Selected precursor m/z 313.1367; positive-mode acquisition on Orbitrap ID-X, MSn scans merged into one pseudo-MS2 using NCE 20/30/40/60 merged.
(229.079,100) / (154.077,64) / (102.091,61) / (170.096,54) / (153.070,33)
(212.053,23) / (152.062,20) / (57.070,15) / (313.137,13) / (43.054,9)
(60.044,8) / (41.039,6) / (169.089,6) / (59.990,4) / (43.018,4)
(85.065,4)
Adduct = [M+H]+
Formula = C18H20N2OS
Precursor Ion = C18H21N2OS+
Fragments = 229.079 C13H13N2S+; 170.096 C12H12N+; 154.077 C12H10+; 153.070 C12H9+; 102.091 C5H12NO+
Diagnostic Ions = 57.070 = butyl cation
Smiles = CC(C)CC(=O)NC(=S)Nc1ccc2c3c(cccc13)CC2
